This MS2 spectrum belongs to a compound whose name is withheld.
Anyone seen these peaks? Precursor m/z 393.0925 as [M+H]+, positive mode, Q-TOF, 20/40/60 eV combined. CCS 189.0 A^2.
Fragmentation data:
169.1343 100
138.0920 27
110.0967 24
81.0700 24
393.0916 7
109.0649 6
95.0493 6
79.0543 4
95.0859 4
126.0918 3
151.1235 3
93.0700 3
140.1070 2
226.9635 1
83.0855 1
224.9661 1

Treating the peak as [M+H]+ leaves a neutral of 393.0925 - 1.0073 = 392.0852 Da.
Allowing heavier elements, C17H21BrN4O2 fits at +1.1 ppm (RDBE 9).
Going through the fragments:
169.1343 C9H17N2O+, loss of C8H5BrN2O
138.0920 C8H12NO+, loss of C9H10BrN3O
110.0967 C7H12N+, loss of C10H10BrN3O2
109.0649 C7H9O+, loss of C10H13BrN4O
95.0493 C6H7O+, loss of C11H15BrN4O
81.0700 C6H9+, loss of C11H13BrN4O2
79.0543 C6H7+, loss of C11H15BrN4O2
Here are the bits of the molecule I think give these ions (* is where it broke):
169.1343 *CNC1CCCCC1C(=O)NC
138.0920 *C1CCCCC1C(=O)NC
110.0967 *CNC1CCCCC1*
109.0649 *C(=O)C1CCCCC1*
Identified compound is 2-({[5-(2-bromophenyl)-1,3,4-oxadiazol-2-yl]methyl}amino)-N-methylcyclohexane-1-carboxamide; C17H21BrN4O2; CNC(=O)C1CCCCC1NCc1nnc(-c2ccccc2Br)o1
